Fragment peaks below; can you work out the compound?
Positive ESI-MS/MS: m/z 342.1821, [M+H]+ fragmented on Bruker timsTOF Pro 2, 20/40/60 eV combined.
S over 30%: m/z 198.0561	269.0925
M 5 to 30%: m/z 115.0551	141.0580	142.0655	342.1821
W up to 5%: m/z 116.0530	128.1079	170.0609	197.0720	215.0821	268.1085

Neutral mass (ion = [M+H]+): 342.1821 - 1.0073 = 341.1748 Da.
Tolerance 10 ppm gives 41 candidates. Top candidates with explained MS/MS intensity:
C12H23N9OS +0.6 ppm, 97%
C19H23N3O3 +2.6 ppm, 99%
C9H21F2N9O3 +3.8 ppm, 89%
Record: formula C19H23N3O3; mass accuracy +2.6 ppm; RDBE 10; chosen by fragment support.
Fragments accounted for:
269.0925 C15H13N2O3+, loss of C4H11N
198.0561 C12H8NO2+, loss of C7H16N2O
170.0609 C11H8NO+, loss of C8H16N2O2
142.0655 C10H8N+, loss of C9H16N2O3
141.0580 C10H7N+, loss of C9H17N2O3
Note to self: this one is n1cccc(Oc2ccc(C(=O)NCCC(=O)NC(C)CC)cc2)c1, C19H23N3O3.
